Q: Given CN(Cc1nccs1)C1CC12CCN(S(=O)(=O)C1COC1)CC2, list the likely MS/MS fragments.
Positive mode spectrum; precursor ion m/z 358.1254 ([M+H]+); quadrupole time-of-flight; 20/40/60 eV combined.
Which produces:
358.126 (100), 275.125 (5), 273.127 (65), 243.116 (8), 230.085 (20), 151.123 (7), 137.111 (5), 136.113 (19), 124.113 (14), 123.102 (4), 122.096 (6), 110.097 (13), 109.088 (18), 108.081 (29), 98.006 (29), 96.081 (5), 94.066 (6), 81.070 (6), 80.055 (5), 79.054 (4)
Collision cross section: 175.7
